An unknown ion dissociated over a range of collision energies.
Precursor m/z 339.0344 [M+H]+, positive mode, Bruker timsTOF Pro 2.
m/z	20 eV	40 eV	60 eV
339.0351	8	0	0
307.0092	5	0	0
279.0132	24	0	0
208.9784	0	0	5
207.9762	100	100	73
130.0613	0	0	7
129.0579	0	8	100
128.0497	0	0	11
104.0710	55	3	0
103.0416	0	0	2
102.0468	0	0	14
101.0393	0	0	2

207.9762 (C9H7BrN+) dominates at low energy and 129.0579 (C9H7N+) at high energy.
1. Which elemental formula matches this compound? C14H15BrN2O3
2. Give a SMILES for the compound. COC(=O)C(C)NC(=O)Cc1c[nH]c2ccc(Br)cc12
3. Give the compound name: methyl (2S)-2-[2-(5-bromo-1H-indol-3-yl)acetamido]propanoate
